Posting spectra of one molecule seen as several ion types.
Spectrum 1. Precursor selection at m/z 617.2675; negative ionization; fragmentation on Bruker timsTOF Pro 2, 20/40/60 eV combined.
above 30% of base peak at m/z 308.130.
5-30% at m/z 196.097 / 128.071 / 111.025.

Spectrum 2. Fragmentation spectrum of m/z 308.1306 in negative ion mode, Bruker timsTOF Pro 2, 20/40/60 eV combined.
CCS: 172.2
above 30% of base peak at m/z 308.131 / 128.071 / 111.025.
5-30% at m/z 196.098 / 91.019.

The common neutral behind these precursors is 309.1374 from 617.2675 as [2M-H]-; 309.1379 from 308.1306 as [M-H]-.
{"formula": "C16H20FNO4", "fragments": "from the [M-H]- precursor, 196.098 C10H14NO3-; 128.071 C6H10NO2-; 111.025 C6H4FO-; 91.019 C6H3O-", "smiles": "C(=O)(CCCOc1ccc(F)cc1)N1CCC(C)(C(=O)O)C1", "name": "1-[4-(4-fluorophenoxy)butanoyl]-3-methylpyrrolidine-3-carboxylic acid"}
